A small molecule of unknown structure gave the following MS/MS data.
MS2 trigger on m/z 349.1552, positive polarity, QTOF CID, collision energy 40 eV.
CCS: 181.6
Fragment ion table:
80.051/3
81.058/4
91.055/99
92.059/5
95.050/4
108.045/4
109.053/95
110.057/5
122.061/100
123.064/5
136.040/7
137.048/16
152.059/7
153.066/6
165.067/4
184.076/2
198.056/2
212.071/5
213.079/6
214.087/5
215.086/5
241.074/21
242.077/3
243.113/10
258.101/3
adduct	[M+H]+
formula	C21H20N2O3
smiles	Cn1ccc(C(=O)NCc2ccccc2OCc2ccccc2)cc1=O
